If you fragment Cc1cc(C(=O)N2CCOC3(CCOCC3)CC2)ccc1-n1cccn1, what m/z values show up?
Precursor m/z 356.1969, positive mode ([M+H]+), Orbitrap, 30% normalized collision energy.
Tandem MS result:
{"MZ": [185.0709, 229.0973, 246.1236, 258.1237, 356.1963],
 "rel": [100, 3, 6, 6, 3]}
